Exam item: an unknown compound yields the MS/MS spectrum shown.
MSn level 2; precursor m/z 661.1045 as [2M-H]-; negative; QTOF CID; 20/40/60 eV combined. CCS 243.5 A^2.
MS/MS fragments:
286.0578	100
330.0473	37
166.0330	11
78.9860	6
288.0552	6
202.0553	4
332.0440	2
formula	C13H17NO5S2
smiles	CC(CS(C)(=O)=O)N(C(=O)c1ccc(C(=O)O)s1)C1CC1
name	5-[cyclopropyl(1-methanesulfonylpropan-2-yl)carbamoyl]thiophene-2-carboxylic acid
